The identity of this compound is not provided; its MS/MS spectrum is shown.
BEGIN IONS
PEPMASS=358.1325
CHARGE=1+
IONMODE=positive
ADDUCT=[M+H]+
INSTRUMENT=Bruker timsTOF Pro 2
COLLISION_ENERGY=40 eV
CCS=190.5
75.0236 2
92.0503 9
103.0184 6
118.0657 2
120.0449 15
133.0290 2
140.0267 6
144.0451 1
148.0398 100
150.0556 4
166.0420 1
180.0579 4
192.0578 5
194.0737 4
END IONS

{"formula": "C19H20ClN3O2", "smiles": "NC(=O)c1cccc(C(=O)NCC2CCN(c3ccc(Cl)cc3)C2)c1"}
